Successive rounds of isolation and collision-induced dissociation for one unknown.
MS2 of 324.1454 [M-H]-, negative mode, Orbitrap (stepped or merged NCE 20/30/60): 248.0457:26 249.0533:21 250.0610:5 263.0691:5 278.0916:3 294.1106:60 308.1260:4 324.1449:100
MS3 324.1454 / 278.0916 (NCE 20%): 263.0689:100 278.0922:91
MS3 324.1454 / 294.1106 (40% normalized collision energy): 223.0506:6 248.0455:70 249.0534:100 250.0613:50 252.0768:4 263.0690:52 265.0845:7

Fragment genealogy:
C17H18N5O2-, minus CH6N2 gives C16H12N3O2-
C17H18N5O2-, minus CH4N gives C16H14N4O2-
1. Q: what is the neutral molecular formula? C17H19N5O2
2. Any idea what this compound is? Pixantrone
3. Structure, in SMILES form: NCCNc1ccc(NCCN)c2c1C(=O)c1ccncc1C2=O
